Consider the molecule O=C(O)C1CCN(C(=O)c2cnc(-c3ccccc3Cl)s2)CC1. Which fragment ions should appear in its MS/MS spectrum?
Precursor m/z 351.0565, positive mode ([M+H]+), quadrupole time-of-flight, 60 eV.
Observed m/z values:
strong (>30%): 138.0112 154.9726 193.9833 [C9H5ClNS+] 195.9990 [C9H7ClNS+]
medium (5-30%): 82.0655 [C5H8N+] 84.0808 [C5H10N+] 102.0344 106.0661 110.0604 [C6H8NO+] 134.0608 159.0140 [C9H5NS+] 174.0377
Collision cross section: 181.4
